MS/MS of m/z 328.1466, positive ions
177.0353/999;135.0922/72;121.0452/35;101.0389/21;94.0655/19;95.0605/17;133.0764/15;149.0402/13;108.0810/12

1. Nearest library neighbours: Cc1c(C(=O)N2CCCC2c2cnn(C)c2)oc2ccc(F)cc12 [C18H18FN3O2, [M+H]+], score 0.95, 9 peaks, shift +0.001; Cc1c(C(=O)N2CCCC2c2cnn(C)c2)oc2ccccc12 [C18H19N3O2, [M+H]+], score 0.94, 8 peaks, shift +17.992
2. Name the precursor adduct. [M+H]+
3. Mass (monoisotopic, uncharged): 327.1383
4. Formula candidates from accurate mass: C18H18FN3O2 (+3.1 ppm), C13H16F3N7 (-8.0 ppm), C11H23F2N5S2 (+9.3 ppm); 42 CHNOPSFCl formulas within 10 ppm
5. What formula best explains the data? C18H18FN3O2
6. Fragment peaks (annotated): 177.0353 C10H6FO2+, 121.0452 C8H6F+
7. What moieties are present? amide; benzene ring; pyrrolidine; furan; pyrazole; aryl fluoride
8. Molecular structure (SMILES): Cc1c(C(=O)N2CCCC2c2cnn(C)c2)oc2c(F)cccc12
9. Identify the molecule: 4-[1-(7-fluoro-3-methyl-1-benzofuran-2-carbonyl)pyrrolidin-2-yl]-1-methyl-1H-pyrazole
10. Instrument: Bruker timsTOF Pro 2
11. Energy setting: 40 eV
12. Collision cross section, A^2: 184.4
